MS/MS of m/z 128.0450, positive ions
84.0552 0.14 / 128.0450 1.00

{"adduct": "[M+H]+", "candidate_formulas": "C4H5N3O2 (-3.6 ppm)", "formula": "C4H5N3O2", "fragments": "84.0552 C3H6N3+", "rdbe": "4", "instrument": "Orbitrap ID-X", "collision_energy": "20% (normalized)"}
